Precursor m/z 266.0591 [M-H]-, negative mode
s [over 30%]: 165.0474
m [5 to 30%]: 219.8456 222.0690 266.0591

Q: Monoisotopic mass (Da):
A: 267.0662
Q: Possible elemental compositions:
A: C6H13F4N3O2S (-0.3 ppm), C13H14ClNO3 (+0.6 ppm), C8H11F2N3O5 (-1.1 ppm), C11H10FN3O4 (+3.2 ppm); 15 CHNOPSFCl formulas within 5 ppm
Q: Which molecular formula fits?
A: C13H14ClNO3
Q: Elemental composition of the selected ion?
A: C13H13ClNO3-
Q: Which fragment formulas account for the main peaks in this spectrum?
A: 222.0690 C12H13ClNO-, 165.0474 C10H10Cl-
Q: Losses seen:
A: CO2 (carbon dioxide) to 222.0690
Q: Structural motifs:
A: carboxylic acid, lactam, benzene ring, aryl chloride
Q: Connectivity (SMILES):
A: CN1C(=O)CCC(C(=O)O)C1c1cccc(Cl)c1
Q: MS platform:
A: Orbitrap ID-X
Q: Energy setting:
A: NCE 30%
